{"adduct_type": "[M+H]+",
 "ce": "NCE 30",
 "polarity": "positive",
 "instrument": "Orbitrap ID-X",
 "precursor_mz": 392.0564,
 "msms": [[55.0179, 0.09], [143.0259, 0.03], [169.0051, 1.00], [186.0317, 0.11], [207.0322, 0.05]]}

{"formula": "C18H15Cl2N3O3", "smiles": "COc1cc(C(=O)NCCc2nc(-c3cccc(Cl)c3)no2)ccc1Cl"}
